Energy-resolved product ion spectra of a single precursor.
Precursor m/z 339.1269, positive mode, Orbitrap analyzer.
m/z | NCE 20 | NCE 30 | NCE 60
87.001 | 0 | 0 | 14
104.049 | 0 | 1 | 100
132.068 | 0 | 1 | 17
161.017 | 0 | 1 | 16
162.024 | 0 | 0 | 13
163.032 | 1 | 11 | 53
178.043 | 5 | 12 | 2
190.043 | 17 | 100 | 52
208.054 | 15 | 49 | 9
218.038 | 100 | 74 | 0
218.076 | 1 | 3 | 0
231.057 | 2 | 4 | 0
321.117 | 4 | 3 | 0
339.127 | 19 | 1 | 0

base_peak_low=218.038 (C10H8N3OS+); base_peak_high=104.049 (C7H6N+)
Adduct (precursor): [M+H]+. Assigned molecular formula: C18H18N4OS. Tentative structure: CCc1cccc(NC(=O)CSc2ncnn2-c2ccccc2)c1.
